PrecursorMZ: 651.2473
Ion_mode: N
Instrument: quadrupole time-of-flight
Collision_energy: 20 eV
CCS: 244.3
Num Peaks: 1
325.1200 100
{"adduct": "[2M-H]-", "formula": "C18H18N2O4", "fragments": "325.1200 C18H17N2O4-"}
